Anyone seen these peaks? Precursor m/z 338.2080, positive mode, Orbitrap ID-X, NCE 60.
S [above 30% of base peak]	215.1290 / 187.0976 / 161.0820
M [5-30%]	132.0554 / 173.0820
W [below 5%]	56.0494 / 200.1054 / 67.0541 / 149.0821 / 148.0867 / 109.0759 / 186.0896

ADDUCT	[M+H]+
FORMULA	C18H23N7
SMILES	C1CCC(N(C)c2ncc(C)cn2)CN1c1ncnc2c1ccn2C
